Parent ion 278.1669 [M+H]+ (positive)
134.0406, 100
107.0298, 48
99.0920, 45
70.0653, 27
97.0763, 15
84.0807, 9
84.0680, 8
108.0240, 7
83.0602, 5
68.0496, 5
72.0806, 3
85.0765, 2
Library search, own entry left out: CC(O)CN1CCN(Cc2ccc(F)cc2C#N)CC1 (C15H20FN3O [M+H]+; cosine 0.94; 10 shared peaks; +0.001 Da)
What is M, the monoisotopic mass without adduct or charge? 277.1590
Possible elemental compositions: C15H20FN3O (+2.1 ppm), C13H25FNO2P (-3.9 ppm), C14H25ClFNO (-4.5 ppm), C15H23N3S (-5.9 ppm), C8H17F2N9 (+7.7 ppm); 10 CHNOPSFCl formulas within 10 ppm
Which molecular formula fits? C15H20FN3O
Can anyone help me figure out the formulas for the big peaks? 134.0406 C8H5FN+, 107.0298 C7H4F+, 99.0920 C5H11N2+
Annotation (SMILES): CC(O)CN1CCN(Cc2cc(C#N)ccc2F)CC1
Compound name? 4-fluoro-3-{[4-(2-hydroxypropyl)piperazin-1-yl]methyl}benzonitrile
Instrument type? Bruker timsTOF Pro 2
Collision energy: 60 eV
Collision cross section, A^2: 171.3
